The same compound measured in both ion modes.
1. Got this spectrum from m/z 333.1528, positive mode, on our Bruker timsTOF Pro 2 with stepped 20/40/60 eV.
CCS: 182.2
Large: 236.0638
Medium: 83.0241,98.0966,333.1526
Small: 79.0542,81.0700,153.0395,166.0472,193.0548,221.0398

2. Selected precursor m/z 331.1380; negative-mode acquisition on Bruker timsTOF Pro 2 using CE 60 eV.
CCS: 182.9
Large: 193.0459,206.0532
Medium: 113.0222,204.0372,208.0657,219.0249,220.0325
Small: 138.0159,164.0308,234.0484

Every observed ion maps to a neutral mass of 332.1455 from 333.1528 as [M+H]+; 332.1453 from 331.1380 as [M-H]-.
1. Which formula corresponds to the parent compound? C17H18F2N4O
2. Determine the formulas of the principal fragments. from the [M+H]+ precursor, 236.0638 C11H8F2N3O+, 98.0966 C6H12N+, 83.0241 C3H3N2O+, 81.0700 C6H9+
3. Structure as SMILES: Cn1nc(-c2cc(F)cc(F)c2)cc1NC(=O)N1CCCC2CC21
4. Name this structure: N-[3-(3,5-difluorophenyl)-1-methyl-1H-pyrazol-5-yl]-2-azabicyclo[4.1.0]heptane-2-carboxamide
